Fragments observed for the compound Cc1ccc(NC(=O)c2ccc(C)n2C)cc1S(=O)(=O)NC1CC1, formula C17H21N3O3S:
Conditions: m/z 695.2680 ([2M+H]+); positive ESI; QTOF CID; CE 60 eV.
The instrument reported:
Ion m/z  Abund (%)  label
227.118  100  C14H15N2O+
96.081  91  C6H10N+
122.060  33  C7H8NO+
199.124  8  C13H15N2+
209.108  8  C14H13N2+
